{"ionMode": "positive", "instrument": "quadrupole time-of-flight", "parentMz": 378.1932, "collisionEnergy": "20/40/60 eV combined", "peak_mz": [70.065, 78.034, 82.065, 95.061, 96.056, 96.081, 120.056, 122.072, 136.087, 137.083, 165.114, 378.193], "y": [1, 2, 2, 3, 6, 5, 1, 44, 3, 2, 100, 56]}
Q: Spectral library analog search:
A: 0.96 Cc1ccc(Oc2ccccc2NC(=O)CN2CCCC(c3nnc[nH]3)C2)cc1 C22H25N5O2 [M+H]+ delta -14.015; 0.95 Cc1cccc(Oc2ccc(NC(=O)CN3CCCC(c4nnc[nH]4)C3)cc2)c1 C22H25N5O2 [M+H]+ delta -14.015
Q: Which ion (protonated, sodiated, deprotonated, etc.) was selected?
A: [M+H]+
Q: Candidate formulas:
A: C15H28ClF4N3O (+0.6 ppm), C21H23N5O2 (+2.0 ppm), C19H22F3N5 (+8.5 ppm), C15H27F4NO5 (+9.0 ppm); 60 CHNOPSFCl formulas within 10 ppm
Q: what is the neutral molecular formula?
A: C21H23N5O2
Q: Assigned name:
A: N-(2-phenoxyphenyl)-2-[3-(4H-1,2,4-triazol-3-yl)piperidin-1-yl]acetamide
Q: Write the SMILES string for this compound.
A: O=C(CN1CCCC(c2nnc[nH]2)C1)Nc1ccccc1Oc1ccccc1
